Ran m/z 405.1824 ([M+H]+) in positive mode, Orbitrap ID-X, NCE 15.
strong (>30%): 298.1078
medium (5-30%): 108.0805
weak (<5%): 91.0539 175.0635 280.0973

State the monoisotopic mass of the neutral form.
404.1736
Candidate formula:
C24H24N2O4
Precursor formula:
C24H25N2O4+
Lost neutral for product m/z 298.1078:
C7H9N
Structure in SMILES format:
c1(OC)ccc(OC(C)C(=O)Nc2ccccc2C(=O)NCc2ccccc2)cc1
